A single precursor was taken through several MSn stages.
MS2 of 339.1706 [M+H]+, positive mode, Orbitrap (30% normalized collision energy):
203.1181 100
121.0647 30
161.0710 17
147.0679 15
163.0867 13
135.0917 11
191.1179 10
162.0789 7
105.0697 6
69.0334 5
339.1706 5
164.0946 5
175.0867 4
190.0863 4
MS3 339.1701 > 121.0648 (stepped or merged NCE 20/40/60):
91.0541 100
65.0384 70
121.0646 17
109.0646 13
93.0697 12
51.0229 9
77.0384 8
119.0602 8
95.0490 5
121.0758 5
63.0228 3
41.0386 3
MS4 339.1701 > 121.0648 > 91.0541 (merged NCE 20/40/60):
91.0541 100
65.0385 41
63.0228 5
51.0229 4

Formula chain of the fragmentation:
C20H23N2O3+ -(C12H14N2O2)-> C8H9O+ -(CH2O)-> C7H7+
FORMULA: C20H22N2O3
SMILES: Cc1ccc(NC(=O)COc2ccccc2C)cc1NC(=O)C1CC1
